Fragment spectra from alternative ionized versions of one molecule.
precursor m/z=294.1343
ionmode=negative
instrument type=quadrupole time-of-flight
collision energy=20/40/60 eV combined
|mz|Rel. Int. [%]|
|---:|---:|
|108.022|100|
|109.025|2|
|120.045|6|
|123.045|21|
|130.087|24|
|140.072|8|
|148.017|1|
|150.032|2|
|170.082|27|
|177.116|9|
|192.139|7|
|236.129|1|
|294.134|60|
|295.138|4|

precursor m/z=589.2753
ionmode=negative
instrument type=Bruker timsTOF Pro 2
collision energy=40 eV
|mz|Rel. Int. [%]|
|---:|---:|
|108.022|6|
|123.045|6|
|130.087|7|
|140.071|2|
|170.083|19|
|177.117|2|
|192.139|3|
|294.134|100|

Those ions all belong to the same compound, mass 295.1416 from 294.1343 as [M-H]-; 295.1413 from 589.2753 as [2M-H]-.
FORMULA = C15H21NO5
FRAGMENTS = from the [M-H]- precursor, 170.082 C8H12NO3-, 140.072 C7H10NO2-, 130.087 C6H12NO2-, 123.045 C7H7O2-, 108.022 C6H4O2-
SMILES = COc1ccc(OCC(=O)NC(CC(C)C)C(=O)O)cc1
